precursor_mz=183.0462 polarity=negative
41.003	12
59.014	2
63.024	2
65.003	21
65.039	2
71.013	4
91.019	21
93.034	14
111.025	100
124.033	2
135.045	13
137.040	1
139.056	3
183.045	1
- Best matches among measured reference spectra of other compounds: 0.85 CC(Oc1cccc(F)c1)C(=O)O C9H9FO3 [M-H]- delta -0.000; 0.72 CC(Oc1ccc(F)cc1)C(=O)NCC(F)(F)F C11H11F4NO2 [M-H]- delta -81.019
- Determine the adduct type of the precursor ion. [M-H]-
- Computed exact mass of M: 184.0536
- Formulas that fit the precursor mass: C6H14Cl2N2 (+0.4 ppm), C9H9FO3 (-0.5 ppm), C7H11F3S (+0.7 ppm), C5H8N6S (+2.0 ppm); 5 CHNOPSFCl formulas within 5 ppm
- What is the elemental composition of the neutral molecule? C9H9FO3
- Library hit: 2-(2-fluorophenoxy)propanoic acid
- Best-matching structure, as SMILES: CC(Oc1ccccc1F)C(=O)O
- Instrument: Orbitrap ID-X, MSn scans merged into one pseudo-MS2
- Energy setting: merged NCE 15/20/40/60
